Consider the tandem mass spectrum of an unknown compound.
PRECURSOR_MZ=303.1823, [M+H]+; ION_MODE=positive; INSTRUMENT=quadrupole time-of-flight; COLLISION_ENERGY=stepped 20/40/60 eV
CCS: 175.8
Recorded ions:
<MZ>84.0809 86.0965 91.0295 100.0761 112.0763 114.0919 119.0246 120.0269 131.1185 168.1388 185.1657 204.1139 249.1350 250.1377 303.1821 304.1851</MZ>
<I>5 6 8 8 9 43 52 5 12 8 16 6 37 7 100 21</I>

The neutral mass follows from [M+H]+ as 303.1823 - 1.0073 = 302.1750 Da.
Considering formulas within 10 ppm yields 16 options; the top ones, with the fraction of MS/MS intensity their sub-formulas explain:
C16H22N4O2 +2.5 ppm, 86%
C11H23ClN8 +5.3 ppm, 80%
C9H19FN10O +7.6 ppm, 65%
Assigned: C16H22N4O2; ppm error +2.5; rings + double bonds 8.
Formulas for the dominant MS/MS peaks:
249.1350 C12H17N4O2+, loss of C4H6
185.1657 C10H21N2O+, loss of C6H2N2O
131.1185 C6H15N2O+, loss of C10H8N2O
119.0246 C6H3N2O+, loss of C10H20N2O
114.0919 C6H12NO+, loss of C10H11N3O
112.0763 C6H10NO+, loss of C10H13N3O
100.0761 C5H10NO+, loss of C11H13N3O; methylene-morpholinium
Fragment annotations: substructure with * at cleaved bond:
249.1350 *N(CC1CN(C)CCO1)C(=O)c1c[nH]c(C#N)c1
185.1657 *N(CC1CC1)CC1CN(C)CCO1
131.1185 *N(*)CC1CN(C)CCO1
119.0246 *C(=O)c1c[nH]c(C#N)c1
Name: 5-cyano-N-(cyclopropylmethyl)-N-[(4-methylmorpholin-2-yl)methyl]-1H-pyrrole-3-carboxamide; Formula: C16H22N4O2; SMILES: C(=O)(c1c[nH]c(C#N)c1)N(CC1CC1)CC1CN(C)CCO1
